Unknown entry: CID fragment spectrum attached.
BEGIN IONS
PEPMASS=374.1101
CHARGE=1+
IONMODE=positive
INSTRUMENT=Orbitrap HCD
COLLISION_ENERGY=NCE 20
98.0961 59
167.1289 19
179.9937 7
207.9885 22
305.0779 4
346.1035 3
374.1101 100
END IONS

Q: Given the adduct [M+H]+, what is the neutral mass? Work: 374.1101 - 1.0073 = 373.1028 Da.
Mass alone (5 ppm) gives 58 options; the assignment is C17H19N5OS2, error -0.7 ppm, RDBE 11.
The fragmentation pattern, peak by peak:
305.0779 C15H17N2OS2+, loss of C2H3N3
207.9885 C9H6NOS2+, loss of C8H14N4
179.9937 C8H6NS2+, loss of C9H14N4O
167.1289 C8H15N4+, loss of C9H5NOS2
98.0961 C6H12N+, loss of C11H8N4OS2
Portions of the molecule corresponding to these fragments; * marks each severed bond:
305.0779 *CC1CCN(C(=O)Cc2csc(-c3cccs3)n2)CC1
207.9885 *C(=O)Cc1csc(-c2cccs2)n1
179.9937 *Cc1csc(-c2cccs2)n1
167.1289 *N1CCC(Cn2ccnn2)CC1
On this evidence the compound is 2-[2-(thiophen-2-yl)-1,3-thiazol-4-yl]-1-{4-[(1H-1,2,3-triazol-1-yl)methyl]piperidin-1-yl}ethan-1-one (C17H19N5OS2), SMILES c1(-c2nc(CC(=O)N3CCC(Cn4ccnn4)CC3)cs2)cccs1.
